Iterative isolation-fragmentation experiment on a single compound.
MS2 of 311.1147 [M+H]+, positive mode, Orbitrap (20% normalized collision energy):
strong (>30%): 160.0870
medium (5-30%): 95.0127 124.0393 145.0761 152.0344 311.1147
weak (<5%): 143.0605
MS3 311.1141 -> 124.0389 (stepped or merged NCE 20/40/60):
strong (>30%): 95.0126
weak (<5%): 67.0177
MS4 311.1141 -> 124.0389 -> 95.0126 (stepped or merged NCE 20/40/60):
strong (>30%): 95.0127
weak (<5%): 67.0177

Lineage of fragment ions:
C16H15N4O3+ -(C10H9N3O)-> C6H6NO2+ -(CH3N)-> C5H3O2+
FORMULA: C16H14N4O3
SMILES: O=C(CNC(=O)c1ccco1)NN=Cc1c[nH]c2ccccc12
